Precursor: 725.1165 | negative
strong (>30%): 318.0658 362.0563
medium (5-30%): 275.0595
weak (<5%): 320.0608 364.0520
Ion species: [2M-H]-
Computed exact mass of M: 363.0622
Empirical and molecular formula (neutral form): C16H14ClN3O5
Compound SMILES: O=C(NCc1ccc(C(=O)O)o1)c1ccc(Cl)c(N2CCNC2=O)c1
Instrument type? Bruker timsTOF Pro 2
Collision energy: 40 eV
Collision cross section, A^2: 247.7
